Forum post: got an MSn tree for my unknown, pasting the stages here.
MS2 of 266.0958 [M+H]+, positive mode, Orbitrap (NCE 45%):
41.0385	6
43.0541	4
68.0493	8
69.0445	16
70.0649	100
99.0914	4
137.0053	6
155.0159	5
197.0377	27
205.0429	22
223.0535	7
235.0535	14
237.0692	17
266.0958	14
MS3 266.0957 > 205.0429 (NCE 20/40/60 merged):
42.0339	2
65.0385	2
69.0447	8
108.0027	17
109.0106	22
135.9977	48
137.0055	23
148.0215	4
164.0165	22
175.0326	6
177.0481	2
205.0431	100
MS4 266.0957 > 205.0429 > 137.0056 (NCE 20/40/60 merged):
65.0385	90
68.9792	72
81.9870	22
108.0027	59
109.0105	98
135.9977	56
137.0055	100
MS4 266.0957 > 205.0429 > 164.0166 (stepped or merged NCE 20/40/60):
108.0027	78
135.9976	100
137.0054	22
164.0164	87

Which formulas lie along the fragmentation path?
C12H16N3O2S+ -(C2H7NO)-> C10H9N2OS+ -(C2H3N)-> C8H6NOS+
- Composition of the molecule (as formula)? C12H15N3O2S
- Structure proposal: CN(C1=NS(=O)(=O)c2ccccc21)C1CCNC1
